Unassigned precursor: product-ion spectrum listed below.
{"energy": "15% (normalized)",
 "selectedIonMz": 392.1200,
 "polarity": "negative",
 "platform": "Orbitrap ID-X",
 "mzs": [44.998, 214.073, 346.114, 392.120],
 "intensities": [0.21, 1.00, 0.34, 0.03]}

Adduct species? [M+HCOO]-
Give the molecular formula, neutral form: C15H17N5O5
Rings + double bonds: 10
Which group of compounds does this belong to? Purine nucleosides
Classify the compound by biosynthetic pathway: Alkaloids / Pseudoalkaloids
Molecular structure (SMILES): OCC1OC(n2cnc3c(NCc4ccco4)ncnc32)C(O)C1O
Common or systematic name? Kinetin riboside
